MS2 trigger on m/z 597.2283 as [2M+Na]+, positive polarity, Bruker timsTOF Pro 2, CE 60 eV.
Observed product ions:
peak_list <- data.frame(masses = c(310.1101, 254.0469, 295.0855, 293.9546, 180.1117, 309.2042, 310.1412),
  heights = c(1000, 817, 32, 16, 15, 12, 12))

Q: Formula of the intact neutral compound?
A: C13H21NO4S
Q: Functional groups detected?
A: methoxy; sulfonamide; benzene ring
Q: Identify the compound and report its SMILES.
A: COc1cc(S(=O)(=O)NC(C)(C)C)c(OC)cc1C
